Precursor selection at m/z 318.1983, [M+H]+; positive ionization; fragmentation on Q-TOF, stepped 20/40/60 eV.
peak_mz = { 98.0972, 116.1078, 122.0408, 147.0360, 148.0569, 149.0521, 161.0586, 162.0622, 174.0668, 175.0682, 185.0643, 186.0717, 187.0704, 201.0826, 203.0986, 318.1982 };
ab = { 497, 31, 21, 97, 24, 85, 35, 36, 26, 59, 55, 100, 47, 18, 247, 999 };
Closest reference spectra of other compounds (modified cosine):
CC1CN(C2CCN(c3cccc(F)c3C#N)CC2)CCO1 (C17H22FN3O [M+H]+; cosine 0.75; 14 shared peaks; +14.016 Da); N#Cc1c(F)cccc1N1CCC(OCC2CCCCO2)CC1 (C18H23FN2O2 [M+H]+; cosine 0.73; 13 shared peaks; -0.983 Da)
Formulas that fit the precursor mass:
C20H28ClN (0.0 ppm), C15H25F2N3O2 (-1.5 ppm), C18H24FN3O (+2.2 ppm), C18H27N3S (-4.9 ppm), C21H23N3 (+5.8 ppm); 16 CHNOPSFCl formulas within 10 ppm
Which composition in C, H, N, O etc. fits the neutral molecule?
C18H24FN3O
Identify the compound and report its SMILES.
N#Cc1cc(F)ccc1N1CCC(OCCN2CCCC2)CC1
